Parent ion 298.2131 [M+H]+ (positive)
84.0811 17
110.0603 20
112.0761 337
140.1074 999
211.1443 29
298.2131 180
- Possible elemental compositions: C15H27N3O3 (+2.0 ppm), C15H27F4N (-7.2 ppm), C15H30ClF2N (+7.9 ppm); 10 CHNOPSFCl formulas within 10 ppm
- What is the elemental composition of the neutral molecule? C15H27N3O3
- Assign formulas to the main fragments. 140.1074 C8H14NO+, 112.0761 C6H10NO+
- Annotation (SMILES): CC(C)NC(=O)CCNC(=O)C1(N2CCOCC2)CCC1
- MS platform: Bruker timsTOF Pro 2
- Which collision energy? stepped 20/40/60 eV
- Collision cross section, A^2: 174.1
